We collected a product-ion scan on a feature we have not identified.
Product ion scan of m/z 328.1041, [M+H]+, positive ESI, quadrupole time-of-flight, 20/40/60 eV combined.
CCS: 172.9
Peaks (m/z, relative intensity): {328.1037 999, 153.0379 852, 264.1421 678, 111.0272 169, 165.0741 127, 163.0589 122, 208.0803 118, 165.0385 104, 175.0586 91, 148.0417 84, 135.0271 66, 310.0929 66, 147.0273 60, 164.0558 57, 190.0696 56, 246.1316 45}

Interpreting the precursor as [M+H]+ gives M = 328.1041 - 1.0073, i.e. 327.0968 Da.
57 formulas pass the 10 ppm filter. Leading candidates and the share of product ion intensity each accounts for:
C15H21NO3S2 +1.6 ppm, 100%
C10H16F3N5O2S -2.6 ppm, 100%
C11H20F2N3O2PS -4.2 ppm, 100%
C12H19F2NO5S +5.0 ppm, 98%
Equal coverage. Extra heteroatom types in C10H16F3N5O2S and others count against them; C15H21NO3S2 stands (+1.6 ppm, RDBE 6).
Sub-formulas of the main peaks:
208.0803 C11H14NOS+, loss of C4H8O2S
175.0586 C11H11S+, loss of C4H11NO3S
165.0741 C10H13S+, loss of C5H9NO3S
165.0385 C9H9OS+, loss of C6H13NO2S
163.0589 C10H11S+, loss of C5H11NO3S
153.0379 C8H9OS+, loss of C7H13NO2S
148.0417 C5H10NO2S+, loss of C10H12OS
135.0271 C8H7S+, loss of C7H15NO3S
111.0272 C6H7S+, loss of C9H15NO3S
We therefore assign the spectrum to CC1(S(=O)(=O)N2CCC3(CC2)OCCc2ccsc23)CC1, a compound of formula C15H21NO3S2.
